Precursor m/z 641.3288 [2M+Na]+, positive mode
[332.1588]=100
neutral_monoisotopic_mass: 309.1689
Which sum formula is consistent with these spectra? C15H23N3O4
Which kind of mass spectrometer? Bruker timsTOF Pro 2
Which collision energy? 20 eV
Collision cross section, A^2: 255.1
